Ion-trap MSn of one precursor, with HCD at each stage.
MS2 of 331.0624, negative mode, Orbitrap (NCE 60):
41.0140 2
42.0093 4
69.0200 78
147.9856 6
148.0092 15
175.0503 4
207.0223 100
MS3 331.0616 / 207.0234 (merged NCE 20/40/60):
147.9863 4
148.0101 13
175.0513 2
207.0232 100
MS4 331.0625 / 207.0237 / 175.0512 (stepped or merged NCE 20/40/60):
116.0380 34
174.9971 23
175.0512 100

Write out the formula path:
C13H11N6O3S-, minus C4H4N4O gives C9H7N2O2S-, minus S gives C9H7N2O2-
ADDUCT: [M-H]-
FORMULA: C13H12N6O3S
SMILES: c1nnnn1CCC(=O)Nc1nc2ccc(C(=O)OC)cc2s1
